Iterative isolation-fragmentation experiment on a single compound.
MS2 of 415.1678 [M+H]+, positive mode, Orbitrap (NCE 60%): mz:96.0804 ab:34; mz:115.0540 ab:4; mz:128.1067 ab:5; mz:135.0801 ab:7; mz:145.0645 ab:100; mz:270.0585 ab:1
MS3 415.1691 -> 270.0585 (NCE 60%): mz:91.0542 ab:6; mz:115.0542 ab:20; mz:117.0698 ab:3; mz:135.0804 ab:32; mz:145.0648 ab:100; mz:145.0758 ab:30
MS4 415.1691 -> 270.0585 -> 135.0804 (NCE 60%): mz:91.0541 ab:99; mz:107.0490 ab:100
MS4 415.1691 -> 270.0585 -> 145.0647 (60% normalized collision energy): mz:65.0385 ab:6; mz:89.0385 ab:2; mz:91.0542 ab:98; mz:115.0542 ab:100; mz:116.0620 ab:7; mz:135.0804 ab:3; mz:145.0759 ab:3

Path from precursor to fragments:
C22H27N2O4S+ -(C7H15NO2)-> C15H12NO2S+ -(C5H3NOS)-> C10H9O+
{"formula": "C22H26N2O4S", "smiles": "COCC1(O)CCN(C(=O)c2ccsc2NC(=O)c2ccc3c(c2)CCC3)CC1"}
